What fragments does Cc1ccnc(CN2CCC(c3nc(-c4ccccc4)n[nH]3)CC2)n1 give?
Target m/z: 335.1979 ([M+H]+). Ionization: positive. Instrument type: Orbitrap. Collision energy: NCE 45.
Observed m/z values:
ms2 <- data.frame(mz_values = c(241.1452, 188.1184, 198.1028, 335.1982, 96.0808, 333.1827, 212.1187, 70.0651, 95.0604, 136.0870, 162.1028, 94.0652),
  intensity_values = c(100, 91, 69, 49, 49, 31, 31, 24, 10, 10, 7, 6),
  assignment = c("C14H17N4+", "C11H14N3+", "C12H12N3+", "C19H23N6+", "C6H10N+", NA, "C13H14N3+", "C4H8N+", "C5H7N2+", "C7H10N3+", "C9H12N3+", "C6H8N+"))
